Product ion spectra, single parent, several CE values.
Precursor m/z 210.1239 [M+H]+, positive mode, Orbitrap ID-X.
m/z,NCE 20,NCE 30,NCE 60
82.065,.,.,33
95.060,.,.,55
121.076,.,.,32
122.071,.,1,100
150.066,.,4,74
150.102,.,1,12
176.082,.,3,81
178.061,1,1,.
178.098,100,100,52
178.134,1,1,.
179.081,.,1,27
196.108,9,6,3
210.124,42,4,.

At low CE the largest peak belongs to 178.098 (C9H12N3O+); by high CE, 122.071 (C6H8N3+) is largest.
fragments	179.081 C9H11N2O2+; 178.098 C9H12N3O+; 176.082 C9H10N3O+; 150.102 C8H12N3+; 150.066 C7H8N3O+; 122.071 C6H8N3+; 121.076 C7H9N2+; 95.060 C5H7N2+
formula	C10H15N3O2
smiles	COC(=O)c1cnc(C2CCNCC2)[nH]1
